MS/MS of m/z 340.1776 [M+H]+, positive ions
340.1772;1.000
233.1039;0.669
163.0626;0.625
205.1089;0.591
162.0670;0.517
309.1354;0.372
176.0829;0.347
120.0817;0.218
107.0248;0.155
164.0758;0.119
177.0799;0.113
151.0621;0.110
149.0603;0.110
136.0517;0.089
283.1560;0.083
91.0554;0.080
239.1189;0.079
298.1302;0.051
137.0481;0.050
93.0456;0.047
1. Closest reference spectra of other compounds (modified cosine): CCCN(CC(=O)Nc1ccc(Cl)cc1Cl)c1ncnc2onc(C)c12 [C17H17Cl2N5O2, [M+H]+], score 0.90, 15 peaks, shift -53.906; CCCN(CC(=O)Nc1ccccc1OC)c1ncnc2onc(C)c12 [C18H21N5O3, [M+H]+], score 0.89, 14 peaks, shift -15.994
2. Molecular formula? C18H21N5O2
3. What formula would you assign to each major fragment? 309.1354 C17H17N4O2+; 233.1039 C11H13N4O2+; 205.1089 C10H13N4O+; 177.0799 C8H9N4O+; 176.0829 C9H10N3O+; 163.0626 C7H7N4O+; 162.0670 C8H8N3O+; 120.0817 C8H10N+
4. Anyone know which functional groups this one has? amide; benzene ring; pyrimidine
5. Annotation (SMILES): CCCN(CC(=O)Nc1ccccc1C)c1ncnc2onc(C)c12
6. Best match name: 2-({3-methyl-[1,2]oxazolo[5,4-d]pyrimidin-4-yl}(propyl)amino)-N-(2-methylphenyl)acetamide
7. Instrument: Bruker timsTOF Pro 2
8. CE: stepped 20/40/60 eV
9. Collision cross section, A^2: 183.1
